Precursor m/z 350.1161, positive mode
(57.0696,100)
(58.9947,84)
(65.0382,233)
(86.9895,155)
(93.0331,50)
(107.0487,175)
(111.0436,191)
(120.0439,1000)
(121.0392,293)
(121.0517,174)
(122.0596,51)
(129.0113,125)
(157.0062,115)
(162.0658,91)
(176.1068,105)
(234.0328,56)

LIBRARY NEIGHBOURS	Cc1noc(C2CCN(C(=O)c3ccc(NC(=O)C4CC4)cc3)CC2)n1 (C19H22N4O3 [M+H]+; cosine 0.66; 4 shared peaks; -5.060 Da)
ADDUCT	[M+H]+
NEUTRAL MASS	349.1096
FORMULA	C16H19N3O4S
FRAGMENTS	121.0517 C7H7NO+, 120.0439 C7H6NO+, 107.0487 C7H7O+, 86.9895 C3H3OS+, 65.0382 C5H5+
DIAGNOSTIC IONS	57.0696 = butyl cation
GROUPS	carboxylic acid; thioether; benzene ring
SMILES	CCCCOc1ccc(C=NNC2=NC(=O)C(CC(=O)O)S2)cc1
INSTRUMENT	Orbitrap ID-X
COLLISION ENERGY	60% (normalized)
